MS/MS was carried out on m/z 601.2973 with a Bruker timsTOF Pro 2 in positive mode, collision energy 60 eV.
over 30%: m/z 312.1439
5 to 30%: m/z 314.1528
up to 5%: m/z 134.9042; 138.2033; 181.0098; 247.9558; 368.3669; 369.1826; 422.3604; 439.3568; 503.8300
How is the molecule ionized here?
[2M+Na]+
Neutral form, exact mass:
289.1539
Neutral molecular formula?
C14H19N5O2
Write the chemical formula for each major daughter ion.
312.1439 C14H19N5NaO2+
